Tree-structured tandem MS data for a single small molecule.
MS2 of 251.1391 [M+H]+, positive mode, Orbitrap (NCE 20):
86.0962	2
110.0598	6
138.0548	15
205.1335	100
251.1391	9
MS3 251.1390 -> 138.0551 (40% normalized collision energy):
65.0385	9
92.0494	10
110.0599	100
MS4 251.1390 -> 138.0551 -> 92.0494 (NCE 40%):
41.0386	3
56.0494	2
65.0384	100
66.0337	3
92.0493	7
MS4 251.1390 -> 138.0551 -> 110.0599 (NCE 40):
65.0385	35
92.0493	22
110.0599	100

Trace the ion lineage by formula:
C13H19N2O3+ -(C6H11NO)-> C7H8NO2+ -(CH2O2)-> C6H6N+
C13H19N2O3+ -(C6H11NO)-> C7H8NO2+ -(CO)-> C6H8NO+
{"formula": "C13H18N2O3", "smiles": "Cc1cccnc1C(=O)NC(CC(C)C)C(=O)O"}
